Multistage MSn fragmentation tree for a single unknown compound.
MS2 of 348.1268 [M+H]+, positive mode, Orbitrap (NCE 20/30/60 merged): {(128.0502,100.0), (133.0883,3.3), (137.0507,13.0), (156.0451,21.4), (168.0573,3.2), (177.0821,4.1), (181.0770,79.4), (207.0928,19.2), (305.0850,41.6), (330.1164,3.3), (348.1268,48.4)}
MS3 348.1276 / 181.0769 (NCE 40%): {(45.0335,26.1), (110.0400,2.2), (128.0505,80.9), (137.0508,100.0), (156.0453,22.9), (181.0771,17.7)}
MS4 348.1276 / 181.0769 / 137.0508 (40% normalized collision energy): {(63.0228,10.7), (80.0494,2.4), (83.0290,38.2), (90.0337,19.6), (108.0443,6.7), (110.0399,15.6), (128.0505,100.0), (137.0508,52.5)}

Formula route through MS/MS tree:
C18H20ClFN3O+, minus C9H10ClN gives C9H10FN2O+, minus C2H4O gives C7H6FN2+
Neutral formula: C18H19ClFN3O. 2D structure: N1(C(=O)c2cc(C)c(F)cn2)CCN(c2cc(Cl)ccc2C)CC1.
